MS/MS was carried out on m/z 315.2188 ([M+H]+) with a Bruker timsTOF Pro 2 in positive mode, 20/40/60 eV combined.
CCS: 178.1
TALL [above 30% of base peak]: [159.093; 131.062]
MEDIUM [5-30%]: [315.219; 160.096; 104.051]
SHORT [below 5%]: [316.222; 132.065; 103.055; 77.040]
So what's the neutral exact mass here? 314.2107
The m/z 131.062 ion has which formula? C8H7N2+
Substructure-indicative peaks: 77.040 = phenyl
Formula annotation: C18H26N4O
Index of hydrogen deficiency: 8
What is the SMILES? CCn1nc(CN2CCC(CC(=O)NC)CC2)c2ccccc21
